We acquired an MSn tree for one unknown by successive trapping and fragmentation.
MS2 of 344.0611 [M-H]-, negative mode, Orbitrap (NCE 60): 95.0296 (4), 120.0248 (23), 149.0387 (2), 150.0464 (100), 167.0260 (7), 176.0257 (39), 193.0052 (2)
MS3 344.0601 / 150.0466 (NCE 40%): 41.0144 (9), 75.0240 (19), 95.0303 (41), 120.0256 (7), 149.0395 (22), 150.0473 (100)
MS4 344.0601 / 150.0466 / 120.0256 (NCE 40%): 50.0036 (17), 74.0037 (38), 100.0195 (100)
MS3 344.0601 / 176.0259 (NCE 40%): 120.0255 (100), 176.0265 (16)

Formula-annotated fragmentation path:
C17H12ClFN3O2-, minus C10H7ClO2 gives C7H5FN3-, minus H2N2 gives C7H3FN-
1. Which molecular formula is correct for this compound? C17H13ClFN3O2
2. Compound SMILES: O=C(Nc1n[nH]c2ccc(F)cc12)C1CCOc2ccc(Cl)cc21
